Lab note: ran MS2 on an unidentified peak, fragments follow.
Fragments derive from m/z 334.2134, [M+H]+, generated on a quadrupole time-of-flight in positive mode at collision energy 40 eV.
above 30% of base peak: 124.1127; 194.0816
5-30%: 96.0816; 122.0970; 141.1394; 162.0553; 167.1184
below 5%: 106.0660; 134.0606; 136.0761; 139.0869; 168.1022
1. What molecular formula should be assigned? C18H27N3O3
2. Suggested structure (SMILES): CCc1[nH]c(C(=O)NC2CCN3CCCCC23)c(C)c1C(=O)OC
